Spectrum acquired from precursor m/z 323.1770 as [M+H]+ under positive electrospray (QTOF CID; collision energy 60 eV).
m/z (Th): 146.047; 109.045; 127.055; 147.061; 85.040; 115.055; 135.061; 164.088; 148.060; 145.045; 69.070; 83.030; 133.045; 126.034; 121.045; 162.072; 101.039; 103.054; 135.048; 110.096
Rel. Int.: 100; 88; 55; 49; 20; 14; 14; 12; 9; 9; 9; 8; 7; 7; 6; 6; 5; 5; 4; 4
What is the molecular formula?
C17H23FN2O3
Predicted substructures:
carboxylic acid, amide, primary amine, benzene ring, pyrrolidine, aryl fluoride
2D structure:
CCC(CC)(C(=O)O)C(=O)N1CC(N)C(c2cccc(F)c2)C1
